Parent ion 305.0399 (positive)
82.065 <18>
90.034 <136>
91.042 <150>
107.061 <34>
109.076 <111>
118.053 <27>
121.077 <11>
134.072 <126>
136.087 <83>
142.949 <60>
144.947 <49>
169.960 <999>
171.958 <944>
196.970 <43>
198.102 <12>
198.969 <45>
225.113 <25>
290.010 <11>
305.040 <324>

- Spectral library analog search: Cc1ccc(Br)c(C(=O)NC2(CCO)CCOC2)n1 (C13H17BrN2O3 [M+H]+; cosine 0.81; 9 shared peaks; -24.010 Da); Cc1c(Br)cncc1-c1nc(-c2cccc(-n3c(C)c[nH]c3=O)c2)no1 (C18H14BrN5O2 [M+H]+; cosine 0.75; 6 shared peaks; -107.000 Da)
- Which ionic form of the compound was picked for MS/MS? [M+H]+
- Chemical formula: C13H13BrN4
- Assign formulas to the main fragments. 169.960 C6H5BrN+, 136.087 C7H10N3+, 134.072 C7H8N3+, 109.076 C6H9N2+, 107.061 C6H7N2+, 91.042 C6H5N+, 90.034 C6H4N+
- Molecule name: N-[(5-bromopyridin-3-yl)methyl]-5H,6H,7H-cyclopenta[d]pyrimidin-4-amine
- Deduced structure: Brc1cncc(CNc2ncnc3c2CCC3)c1
- Which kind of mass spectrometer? Bruker timsTOF Pro 2
- Collision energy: 40 eV
- CCS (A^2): 167.3
